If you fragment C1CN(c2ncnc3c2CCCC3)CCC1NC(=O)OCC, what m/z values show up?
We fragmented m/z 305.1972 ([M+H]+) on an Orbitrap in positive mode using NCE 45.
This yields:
{"peaks": [[162.102, 999, "C9H12N3+"], [216.149, 333, "C13H18N3+"], [233.176, 324, "C13H21N4+"], [259.155, 841, "C14H19N4O+"], [305.197, 409, "C16H25N4O2+"]]}
